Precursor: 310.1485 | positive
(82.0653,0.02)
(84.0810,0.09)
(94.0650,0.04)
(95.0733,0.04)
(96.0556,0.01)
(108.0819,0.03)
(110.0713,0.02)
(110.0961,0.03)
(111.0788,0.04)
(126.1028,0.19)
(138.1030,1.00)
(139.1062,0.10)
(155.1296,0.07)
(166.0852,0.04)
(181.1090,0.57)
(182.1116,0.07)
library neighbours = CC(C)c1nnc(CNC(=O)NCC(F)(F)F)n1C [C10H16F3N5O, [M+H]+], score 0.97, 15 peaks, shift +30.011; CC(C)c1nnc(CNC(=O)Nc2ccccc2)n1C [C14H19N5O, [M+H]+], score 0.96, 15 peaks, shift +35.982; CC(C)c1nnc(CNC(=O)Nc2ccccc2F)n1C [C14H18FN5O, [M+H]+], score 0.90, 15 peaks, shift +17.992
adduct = [M+H]+
neutral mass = 309.1401
candidate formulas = C16H21ClFN3 (+1.4 ppm), C12H22F2N3O2P (-1.8 ppm), C9H23N7OS2 (+2.2 ppm), C14H17F2N5O (+3.6 ppm), C8H19F4N5O3 (-3.8 ppm); 25 CHNOPSFCl formulas within 10 ppm
formula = C14H17F2N5O
name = 1-(3,5-difluorophenyl)-3-{[4-methyl-5-(propan-2-yl)-4H-1,2,4-triazol-3-yl]methyl}urea
smiles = CC(C)c1nnc(CNC(=O)Nc2cc(F)cc(F)c2)n1C
instrument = Bruker timsTOF Pro 2
collision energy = 40 eV
ccs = 175.5
